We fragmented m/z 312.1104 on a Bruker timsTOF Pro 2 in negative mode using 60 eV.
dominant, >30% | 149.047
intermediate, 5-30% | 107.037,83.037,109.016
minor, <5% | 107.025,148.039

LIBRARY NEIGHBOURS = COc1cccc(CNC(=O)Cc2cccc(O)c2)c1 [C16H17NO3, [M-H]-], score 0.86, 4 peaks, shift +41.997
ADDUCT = [M-H]-
CANDIDATE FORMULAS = C15H15N5O3 (+0.6 ppm), C9H16N9O2P (+3.9 ppm), C12H22ClF2N3S (-4.6 ppm); 36 CHNOPSFCl formulas within 10 ppm
FORMULA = C15H15N5O3
FRAGMENTS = 149.047 C6H5N4O-; 107.037 C4H3N4-
SMILES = c1(NC(=O)OCC)ccc(Oc2cc(C)nc3ncnn23)cc1
NAME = ethyl N-[4-({5-methyl-[1,2,4]triazolo[1,5-a]pyrimidin-7-yl}oxy)phenyl]carbamate
